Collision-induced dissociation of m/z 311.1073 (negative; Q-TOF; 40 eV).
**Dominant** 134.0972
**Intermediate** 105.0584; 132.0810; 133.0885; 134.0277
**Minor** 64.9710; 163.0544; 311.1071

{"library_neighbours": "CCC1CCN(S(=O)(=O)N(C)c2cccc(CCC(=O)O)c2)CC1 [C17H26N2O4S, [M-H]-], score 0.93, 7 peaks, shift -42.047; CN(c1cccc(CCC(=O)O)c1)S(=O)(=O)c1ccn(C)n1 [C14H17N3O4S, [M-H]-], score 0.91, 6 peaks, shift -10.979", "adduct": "[M-H]-", "candidate_formulas": "C12H14F2N6O2 (-0.2 ppm), C14H20N2O4S (+0.6 ppm), C17H22ClFS (+9.9 ppm); 51 CHNOPSFCl formulas within 10 ppm", "formula": "C14H20N2O4S", "fragments": "163.0544 C5H11N2O2S-; 134.0972 C9H12N-; 134.0277 C4H8NO2S-; 132.0810 C9H10N-; 105.0584 C7H7N-", "groups": "carboxylic acid, aniline nitrogen, sulfonamide, benzene ring, pyrrolidine", "smiles": "CN(c1cccc(CCC(=O)O)c1)S(=O)(=O)N1CCCC1"}
